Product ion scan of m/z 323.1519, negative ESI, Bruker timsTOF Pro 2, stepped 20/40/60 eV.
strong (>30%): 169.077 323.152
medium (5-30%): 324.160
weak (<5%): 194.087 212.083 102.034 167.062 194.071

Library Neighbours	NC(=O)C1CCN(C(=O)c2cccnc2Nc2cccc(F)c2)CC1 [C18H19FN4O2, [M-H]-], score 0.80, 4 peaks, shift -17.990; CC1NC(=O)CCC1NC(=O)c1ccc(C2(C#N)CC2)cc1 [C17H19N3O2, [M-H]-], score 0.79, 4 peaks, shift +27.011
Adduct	[M-H]-
Neutral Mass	324.1586
Candidate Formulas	C15H29FO2S2 (-0.4 ppm), C18H20N4O2 (+1.7 ppm), C13H21ClN8 (+4.3 ppm), C16H19F3N4 (+9.2 ppm); 34 CHNOPSFCl formulas within 10 ppm
Formula	C18H20N4O2
Fragments	169.077 C11H9N2-
Groups	amide, lactam, benzene ring, pyrimidine
Name	4-methyl-N-(1-methyl-2-oxopiperidin-4-yl)-2-phenylpyrimidine-5-carboxamide
Smiles	Cc1nc(-c2ccccc2)ncc1C(=O)NC1CCN(C)C(=O)C1
